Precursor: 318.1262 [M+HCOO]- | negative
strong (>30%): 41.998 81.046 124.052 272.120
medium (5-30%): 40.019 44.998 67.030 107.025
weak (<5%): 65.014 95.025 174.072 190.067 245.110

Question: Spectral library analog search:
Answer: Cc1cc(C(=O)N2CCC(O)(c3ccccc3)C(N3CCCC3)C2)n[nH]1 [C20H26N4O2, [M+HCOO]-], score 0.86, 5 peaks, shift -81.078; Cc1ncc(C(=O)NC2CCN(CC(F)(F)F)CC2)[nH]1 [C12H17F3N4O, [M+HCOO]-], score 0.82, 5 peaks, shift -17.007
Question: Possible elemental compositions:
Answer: C7H18ClF2N7 (-0.1 ppm), C15H16FN3O (+0.9 ppm), C12H17F2N3O2 (-3.2 ppm), C7H20FN5O3S (+3.3 ppm); 5 CHNOPSFCl formulas within 5 ppm
Question: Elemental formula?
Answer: C15H16FN3O
Question: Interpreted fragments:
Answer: 272.120 C15H15FN3O-, 245.110 C14H14FN2O-, 124.052 C5H6N3O-, 107.025 C5H3N2O-, 81.046 C4H5N2-, 67.030 C3H3N2-, 41.998 CNO-, 40.019 C2H2N-
Question: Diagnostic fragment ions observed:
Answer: 41.998 = cyanate
Question: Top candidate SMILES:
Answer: CC1(c2ccc(F)cc2)CC1NC(=O)Cc1ccn[nH]1
Question: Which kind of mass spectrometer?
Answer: Orbitrap ID-X, MSn scans merged into one pseudo-MS2
Question: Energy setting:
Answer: NCE 15/20/40/60 merged
